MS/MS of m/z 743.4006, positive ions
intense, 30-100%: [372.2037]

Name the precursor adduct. [2M+H]+
Neutral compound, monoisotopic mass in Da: 371.1957
Elemental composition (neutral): C19H25N5O3
Peak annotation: 372.2037 C19H26N5O3+
Instrument: Bruker timsTOF Pro 2
Energy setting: 20 eV
CCS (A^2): 271.9
